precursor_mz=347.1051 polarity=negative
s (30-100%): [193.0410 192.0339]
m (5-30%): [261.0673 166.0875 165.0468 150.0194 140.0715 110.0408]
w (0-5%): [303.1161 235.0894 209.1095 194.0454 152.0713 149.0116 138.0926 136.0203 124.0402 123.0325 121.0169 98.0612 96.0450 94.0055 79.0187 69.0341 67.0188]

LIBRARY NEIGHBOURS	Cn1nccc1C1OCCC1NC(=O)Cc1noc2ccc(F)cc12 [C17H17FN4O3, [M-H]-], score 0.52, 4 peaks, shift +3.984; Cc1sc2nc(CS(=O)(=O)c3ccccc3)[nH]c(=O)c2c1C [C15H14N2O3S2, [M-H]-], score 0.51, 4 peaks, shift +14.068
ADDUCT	[M-H]-
FORMULA	C17H17FN2O5
FRAGMENTS	192.0339 C9H5FN2O2-; 166.0875 C9H12NO2-; 110.0408 C6H5FN-
SMILES	CC(C)N(CC(=O)Nc1ccc(F)cc1)C(=O)c1ccc(C(=O)O)o1
INSTRUMENT	Bruker timsTOF Pro 2
COLLISION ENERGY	40 eV
CCS	258.9
